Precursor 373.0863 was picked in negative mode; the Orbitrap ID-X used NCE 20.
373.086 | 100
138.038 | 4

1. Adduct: [M-H]-
2. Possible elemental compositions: C18H18N2O5S (-0.2 ppm), C10H17ClF6N4O2 (-2.3 ppm), C13H13F3N6O4 (-3.9 ppm), C18H21ClF2O2S (+4.5 ppm), C9H17F3N8OS2 (+4.5 ppm); 78 CHNOPSFCl formulas within 5 ppm
3. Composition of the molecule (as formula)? C18H18N2O5S
4. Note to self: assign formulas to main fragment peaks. 138.038 C7H8NS-
5. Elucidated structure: c1c(NC(=O)C2COCC(=O)N2Cc2cccs2)ccc2c1OCCO2
